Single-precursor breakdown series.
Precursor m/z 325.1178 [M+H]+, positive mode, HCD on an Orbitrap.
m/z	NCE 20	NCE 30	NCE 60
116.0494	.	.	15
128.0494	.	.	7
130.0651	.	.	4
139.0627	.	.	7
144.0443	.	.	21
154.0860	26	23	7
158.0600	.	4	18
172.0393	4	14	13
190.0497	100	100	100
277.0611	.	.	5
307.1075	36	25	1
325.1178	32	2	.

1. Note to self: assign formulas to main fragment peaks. 307.1075 C18H15N2O3+, 172.0393 C10H6NO2+, 154.0860 C8H12NO2+, 144.0443 C9H6NO+, 116.0494 C8H6N+
2. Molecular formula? C18H16N2O4
3. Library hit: N-(2,4-dimethoxyphenyl)-4-hydroxyquinoline-3-carboxamide
4. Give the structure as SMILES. c1(NC(=O)c2c[nH]c3ccccc3c2=O)ccc(OC)cc1OC
